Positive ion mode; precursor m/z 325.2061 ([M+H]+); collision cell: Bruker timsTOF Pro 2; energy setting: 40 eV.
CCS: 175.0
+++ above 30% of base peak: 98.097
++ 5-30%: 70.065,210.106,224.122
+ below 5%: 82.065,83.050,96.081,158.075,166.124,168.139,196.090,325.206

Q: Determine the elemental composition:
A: C16H28N4OS
Q: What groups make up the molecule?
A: tertiary amine, piperidine
Q: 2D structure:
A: CC(C)Cc1nsc(NC2CCN(CC3CCOC3)CC2)n1
